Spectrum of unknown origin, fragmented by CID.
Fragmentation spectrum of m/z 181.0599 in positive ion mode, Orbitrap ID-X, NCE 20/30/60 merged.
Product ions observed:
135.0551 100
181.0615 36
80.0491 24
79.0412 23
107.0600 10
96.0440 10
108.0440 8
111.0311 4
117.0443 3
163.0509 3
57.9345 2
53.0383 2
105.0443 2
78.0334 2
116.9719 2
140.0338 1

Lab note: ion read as [M+H]+, so M = 181.0599 - 1.0073 = 180.0526 Da.
The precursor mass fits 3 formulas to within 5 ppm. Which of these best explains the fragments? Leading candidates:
C6H10F2N2S -3.6 ppm, 26%
C8H8N2O3 -4.8 ppm, 96%
C8H11ClF2 +4.9 ppm, 1%
Fragment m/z 135.0551 (C7H7N2O+) is derivable from C8H8N2O3 only; C6H10F2N2S lacks the atoms for it.
Result: C8H8N2O3 explains the most MS/MS signal at -4.8 ppm, RDBE 6.
Assign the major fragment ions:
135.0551 C7H7N2O+, loss of formic acid (or H2O + CO) (CH2O2)
108.0440 C6H6NO+, loss of C2H3NO2
107.0600 C6H7N2+, loss of C2H2O3
80.0491 C5H6N+, loss of C3H3NO3
79.0412 C5H5N+, loss of C3H4NO3
Observed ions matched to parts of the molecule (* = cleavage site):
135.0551 *CNC(=O)c1cccnc1
108.0440 *C(=O)c1cccnc1
80.0491 *c1cccnc1
79.0412 *c1cccnc1
Compound: Nicotinuric acid. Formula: C8H8N2O3. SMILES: O=C(O)CNC(=O)c1cccnc1.
